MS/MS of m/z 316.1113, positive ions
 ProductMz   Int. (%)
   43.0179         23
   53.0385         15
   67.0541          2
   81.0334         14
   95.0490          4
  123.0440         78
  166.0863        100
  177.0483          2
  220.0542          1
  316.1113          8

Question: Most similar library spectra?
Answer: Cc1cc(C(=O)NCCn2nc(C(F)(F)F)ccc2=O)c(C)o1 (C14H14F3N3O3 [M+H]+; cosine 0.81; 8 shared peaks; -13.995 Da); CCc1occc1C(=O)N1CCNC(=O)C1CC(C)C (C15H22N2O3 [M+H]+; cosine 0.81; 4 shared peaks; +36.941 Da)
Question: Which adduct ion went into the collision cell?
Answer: [M+H]+
Question: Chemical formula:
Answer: C16H17N3O2S
Question: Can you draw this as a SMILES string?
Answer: Cc1cc(C(=O)NCCn2ccc(-c3cccs3)n2)c(C)o1
Question: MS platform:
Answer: Orbitrap ID-X, MSn scans merged into one pseudo-MS2
Question: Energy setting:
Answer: NCE 20/30/40/60 merged
